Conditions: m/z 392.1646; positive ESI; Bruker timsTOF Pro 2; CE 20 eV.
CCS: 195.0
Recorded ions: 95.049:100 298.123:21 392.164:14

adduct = [M+H]+
formula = C19H25N3O4S
smiles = Cc1ccc(CN(CCN(C)C)S(=O)(=O)c2ccc3c(c2)CCC(=O)N3)o1
